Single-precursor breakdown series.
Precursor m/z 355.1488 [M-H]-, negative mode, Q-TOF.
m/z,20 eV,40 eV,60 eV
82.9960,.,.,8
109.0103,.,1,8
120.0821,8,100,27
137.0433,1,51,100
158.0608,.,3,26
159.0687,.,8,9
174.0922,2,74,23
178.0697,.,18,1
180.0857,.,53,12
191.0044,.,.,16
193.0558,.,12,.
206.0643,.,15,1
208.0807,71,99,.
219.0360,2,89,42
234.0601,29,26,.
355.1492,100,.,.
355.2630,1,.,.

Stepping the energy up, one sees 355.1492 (C20H23N2O2S-) lose its lead to 137.0433 (C8H9S-).
fragments: 234.0601 C12H12NO2S-; 219.0360 C11H9NO2S-; 208.0807 C11H14NOS-; 206.0643 C11H12NOS-; 193.0558 C10H11NOS-; 191.0044 C9H5NO2S-; 180.0857 C10H14NS-; 178.0697 C10H12NS-
formula: C20H24N2O2S
smiles: N(C)(CC(=O)Nc1cc(C)ccc1C)C(=O)c1csc2c1CCCC2
